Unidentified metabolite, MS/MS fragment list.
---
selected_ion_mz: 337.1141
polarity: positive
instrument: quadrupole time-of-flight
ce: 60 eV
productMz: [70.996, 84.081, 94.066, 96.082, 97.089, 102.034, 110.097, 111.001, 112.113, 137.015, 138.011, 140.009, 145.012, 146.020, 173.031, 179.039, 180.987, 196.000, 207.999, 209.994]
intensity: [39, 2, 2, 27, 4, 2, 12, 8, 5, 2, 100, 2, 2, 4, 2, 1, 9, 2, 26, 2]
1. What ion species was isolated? [M+H]+
2. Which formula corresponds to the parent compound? C17H21ClN2OS
3. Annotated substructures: alcohol; tertiary amine; benzene ring; pyrrolidine; thiazole; aryl chloride
4. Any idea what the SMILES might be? CC(C)(O)C1CCCN1Cc1csc(-c2ccc(Cl)cc2)n1
5. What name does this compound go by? 2-(1-{[2-(4-chlorophenyl)-1,3-thiazol-4-yl]methyl}pyrrolidin-2-yl)propan-2-ol
